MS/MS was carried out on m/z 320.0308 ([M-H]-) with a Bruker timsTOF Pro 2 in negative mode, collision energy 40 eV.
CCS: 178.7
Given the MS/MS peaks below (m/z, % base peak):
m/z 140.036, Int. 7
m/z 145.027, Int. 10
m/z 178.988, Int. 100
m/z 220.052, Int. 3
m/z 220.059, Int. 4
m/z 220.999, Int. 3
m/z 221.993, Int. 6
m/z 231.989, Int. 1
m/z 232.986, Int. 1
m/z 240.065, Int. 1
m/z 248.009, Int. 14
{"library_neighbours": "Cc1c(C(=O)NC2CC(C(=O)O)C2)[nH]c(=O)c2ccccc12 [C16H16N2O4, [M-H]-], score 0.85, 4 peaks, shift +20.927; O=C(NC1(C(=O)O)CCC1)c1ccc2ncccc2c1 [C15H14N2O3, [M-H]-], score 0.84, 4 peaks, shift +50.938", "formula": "C13H11ClF3NO3", "rdbe": "7", "smiles": "c1(Cl)cc(C(=O)NC2CC(C(=O)O)C2)cc(C(F)(F)F)c1"}
